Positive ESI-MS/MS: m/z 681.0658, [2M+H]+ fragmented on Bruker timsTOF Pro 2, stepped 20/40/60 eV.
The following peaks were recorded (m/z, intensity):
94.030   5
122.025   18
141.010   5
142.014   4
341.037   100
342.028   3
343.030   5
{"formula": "C14H13ClN2O4S", "fragments": "122.025 C6H4NO2+, 94.030 C5H4NO+", "rdbe": "9", "groups": "amide; sulfone; benzene ring; pyridine; aryl chloride", "smiles": "CS(=O)(=O)c1ccc(CNC(=O)c2ncccc2O)cc1Cl"}
